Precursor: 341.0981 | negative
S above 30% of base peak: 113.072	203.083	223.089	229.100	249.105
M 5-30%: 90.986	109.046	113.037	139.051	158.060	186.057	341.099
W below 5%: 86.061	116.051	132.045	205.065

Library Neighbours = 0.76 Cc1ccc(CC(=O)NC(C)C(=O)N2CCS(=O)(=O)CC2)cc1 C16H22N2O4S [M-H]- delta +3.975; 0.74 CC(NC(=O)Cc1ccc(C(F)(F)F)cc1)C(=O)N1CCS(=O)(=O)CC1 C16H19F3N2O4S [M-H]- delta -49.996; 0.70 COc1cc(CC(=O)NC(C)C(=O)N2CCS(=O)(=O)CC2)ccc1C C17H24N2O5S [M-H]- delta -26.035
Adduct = [M-H]-
Formula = C15H19FN2O4S
Fragments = 249.105 C13H14FN2O2-; 223.089 C11H12FN2O2-; 203.083 C11H11N2O2-; 158.060 C10H8NO-; 139.051 C6H7N2O2-; 113.072 C5H9N2O-; 109.046 C7H6F-; 90.986 C2H3O2S-
Groups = amide, sulfone, benzene ring, aryl fluoride
Smiles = CC(NC(=O)Cc1ccccc1F)C(=O)N1CCS(=O)(=O)CC1
Instrument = Bruker timsTOF Pro 2
Collision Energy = 20/40/60 eV combined
Ccs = 173.1
